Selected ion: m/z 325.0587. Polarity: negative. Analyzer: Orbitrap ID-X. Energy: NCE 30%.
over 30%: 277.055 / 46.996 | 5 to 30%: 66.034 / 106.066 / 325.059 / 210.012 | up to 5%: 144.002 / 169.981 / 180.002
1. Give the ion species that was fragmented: [M-H]-
2. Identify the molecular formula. C15H16ClFN2OS
3. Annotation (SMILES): c1cccn1C(CCSC)C(=O)Nc1ccc(F)c(Cl)c1
